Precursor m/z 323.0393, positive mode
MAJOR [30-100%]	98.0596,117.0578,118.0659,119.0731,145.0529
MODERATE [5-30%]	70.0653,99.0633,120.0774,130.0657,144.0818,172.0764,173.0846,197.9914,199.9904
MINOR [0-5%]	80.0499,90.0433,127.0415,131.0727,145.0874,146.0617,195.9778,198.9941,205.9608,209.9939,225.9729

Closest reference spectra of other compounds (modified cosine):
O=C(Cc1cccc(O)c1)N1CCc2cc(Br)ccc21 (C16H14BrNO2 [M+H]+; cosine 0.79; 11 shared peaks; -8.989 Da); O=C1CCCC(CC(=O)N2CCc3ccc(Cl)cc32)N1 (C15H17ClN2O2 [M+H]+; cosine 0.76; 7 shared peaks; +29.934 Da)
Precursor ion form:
[M+H]+
Proposed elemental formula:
C14H15BrN2O2
State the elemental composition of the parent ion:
C14H16BrN2O2+
Are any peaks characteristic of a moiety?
70.0653 = pyrrolinium (proline/pyrrolidine immonium)
Annotated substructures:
amide; lactam; benzene ring; aryl bromide
Q: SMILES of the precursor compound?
CN1CC(C(=O)N2CCc3cc(Br)ccc32)CC1=O
MS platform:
Bruker timsTOF Pro 2
CE:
60 eV
Collision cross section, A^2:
171.1
